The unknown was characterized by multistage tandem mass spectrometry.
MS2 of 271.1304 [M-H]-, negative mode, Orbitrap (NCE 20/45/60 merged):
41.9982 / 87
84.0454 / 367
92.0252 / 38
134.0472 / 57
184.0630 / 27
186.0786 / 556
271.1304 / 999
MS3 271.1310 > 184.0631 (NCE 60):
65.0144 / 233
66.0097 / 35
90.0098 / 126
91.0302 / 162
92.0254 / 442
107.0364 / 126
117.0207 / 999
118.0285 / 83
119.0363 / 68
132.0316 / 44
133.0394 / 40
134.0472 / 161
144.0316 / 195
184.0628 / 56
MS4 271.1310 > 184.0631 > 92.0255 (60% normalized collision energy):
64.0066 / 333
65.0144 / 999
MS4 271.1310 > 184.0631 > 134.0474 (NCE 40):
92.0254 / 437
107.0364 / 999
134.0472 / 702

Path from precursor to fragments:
C13H15N6O- -(C4H9NO)-> C9H6N5- -(C4H2)-> C5H4N5-
Molecular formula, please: C13H16N6O. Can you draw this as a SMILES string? O=C1CCCN1C1CCN(c2ncnc3nc[nH]c23)C1.
